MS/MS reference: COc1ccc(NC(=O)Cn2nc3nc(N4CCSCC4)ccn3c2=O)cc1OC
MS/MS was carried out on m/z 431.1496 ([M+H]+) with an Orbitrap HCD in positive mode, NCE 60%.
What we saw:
mass=149.046 abundance=9 id=C6H5N4O+, mass=163.062 abundance=6, mass=192.066 abundance=13 id=C10H10NO3+, mass=195.034 abundance=19, mass=197.086 abundance=12, mass=198.070 abundance=15, mass=223.065 abundance=100, mass=250.076 abundance=46 id=C10H12N5OS+
